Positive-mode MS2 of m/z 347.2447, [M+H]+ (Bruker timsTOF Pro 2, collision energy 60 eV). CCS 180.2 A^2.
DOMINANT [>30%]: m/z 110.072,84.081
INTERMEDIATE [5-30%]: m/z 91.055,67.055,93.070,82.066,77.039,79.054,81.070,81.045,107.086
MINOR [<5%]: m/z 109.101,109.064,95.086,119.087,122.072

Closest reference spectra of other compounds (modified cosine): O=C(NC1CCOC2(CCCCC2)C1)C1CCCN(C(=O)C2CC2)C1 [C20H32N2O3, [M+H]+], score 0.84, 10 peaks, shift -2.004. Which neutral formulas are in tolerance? C12H30N10S (-0.4 ppm), C19H30N4O2 (+1.6 ppm), C14H30F4N4O (+5.3 ppm), C18H34O6 (+5.4 ppm); 17 CHNOPSFCl formulas within 10 ppm. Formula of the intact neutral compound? C19H30N4O2. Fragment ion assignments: 110.072 C5H8N3+; 93.070 C7H9+; 91.055 C7H7+; 84.081 C5H10N+; 82.066 C5H8N+; 79.054 C6H7+; 77.039 C6H5+; 67.055 C5H7+. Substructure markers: 84.081 = tetrahydropyridinium (piperidine type). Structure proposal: CN(c1cccnn1)C1CCN(C(=O)CCCC2CCOCC2)CC1. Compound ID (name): 1-{4-[methyl(pyridazin-3-yl)amino]piperidin-1-yl}-4-(oxan-4-yl)butan-1-one.
